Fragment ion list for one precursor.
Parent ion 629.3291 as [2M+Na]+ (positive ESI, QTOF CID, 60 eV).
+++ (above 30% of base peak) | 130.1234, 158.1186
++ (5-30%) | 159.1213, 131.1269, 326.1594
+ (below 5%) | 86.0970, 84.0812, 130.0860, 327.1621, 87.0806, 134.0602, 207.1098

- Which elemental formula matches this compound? C15H21N5O2
- What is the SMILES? CCOC(=O)C(C)(C)N(C)Cc1nnnn1-c1ccccc1
